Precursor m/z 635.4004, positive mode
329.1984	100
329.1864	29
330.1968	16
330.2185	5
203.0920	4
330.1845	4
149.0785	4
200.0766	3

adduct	[2M+Na]+
formula	C16H26N4O2
smiles	CC(C1CC1)n1cc(NC(=O)N2CCC(C)(CO)CC2)cn1
instrument	Bruker timsTOF Pro 2
collision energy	60 eV
ccs	262.4
